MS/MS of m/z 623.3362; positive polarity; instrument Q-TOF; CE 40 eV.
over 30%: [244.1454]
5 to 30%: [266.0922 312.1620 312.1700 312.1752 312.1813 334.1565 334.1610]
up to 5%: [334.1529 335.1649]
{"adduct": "[2M+H]+", "neutral_mass": "311.1634", "formula": "C18H21N3O2", "precursor_ion": "C36H43N6O4+", "fragments": "312.1700 C18H22N3O2+; 266.0922 C15H12N3O2+; 244.1454 C14H18N3O+", "name": "N-[2-(3-cyclopentyl-1,2,4-oxadiazol-5-yl)phenyl]-N-methylcyclopropanecarboxamide", "smiles": "CN(C(=O)C1CC1)c1ccccc1-c1nc(C2CCCC2)no1"}
